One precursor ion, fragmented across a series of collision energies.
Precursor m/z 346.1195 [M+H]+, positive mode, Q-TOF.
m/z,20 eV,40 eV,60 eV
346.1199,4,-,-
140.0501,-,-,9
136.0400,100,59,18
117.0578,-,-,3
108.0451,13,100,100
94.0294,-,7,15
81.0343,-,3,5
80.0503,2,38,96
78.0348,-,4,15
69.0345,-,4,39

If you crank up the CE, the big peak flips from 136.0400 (C7H6NO2+) to 108.0451 (C6H6NO+).
Can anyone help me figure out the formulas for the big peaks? 136.0400 C7H6NO2+, 108.0451 C6H6NO+, 94.0294 C5H4NO+, 80.0503 C5H6N+, 78.0348 C5H4N+
Which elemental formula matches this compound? C20H15N3O3
Enter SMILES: c1(Oc2ccc(C#N)cc2)cccc(NC(=O)c2ncoc2C2CC2)c1
